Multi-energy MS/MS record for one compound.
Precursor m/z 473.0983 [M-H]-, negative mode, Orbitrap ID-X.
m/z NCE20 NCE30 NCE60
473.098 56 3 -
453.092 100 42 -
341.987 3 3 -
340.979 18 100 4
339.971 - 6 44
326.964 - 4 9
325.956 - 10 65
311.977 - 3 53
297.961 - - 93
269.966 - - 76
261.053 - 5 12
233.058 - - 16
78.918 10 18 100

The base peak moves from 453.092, C22H22BrN4O2-, at the lowest energy to 78.918, Br-, at the highest.
FRAGMENTS	453.092 C22H22BrN4O2-; 340.979 C15H8BrN3O2-; 339.971 C15H7BrN3O2-; 325.956 C14H5BrN3O2-; 311.977 C14H7BrN3O-; 78.918 Br-
FORMULA	C22H24BrFN4O2
CLASS	Diazanaphthalenes / Benzodiazines
SMILES	C(Oc1cc2ncnc(Nc3ccc(Br)cc3F)c2cc1OC)C1CCN(C)CC1
NAME	Vandetanib
